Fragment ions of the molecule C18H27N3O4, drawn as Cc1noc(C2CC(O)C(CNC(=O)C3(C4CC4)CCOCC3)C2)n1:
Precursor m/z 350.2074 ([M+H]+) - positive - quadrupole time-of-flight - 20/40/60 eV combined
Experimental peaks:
**TALL (above 30% of base peak)** 79.055 81.070 95.086 125.097 163.087 350.208
**MEDIUM (5-30%)** 224.103 332.197
CCS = 187.3
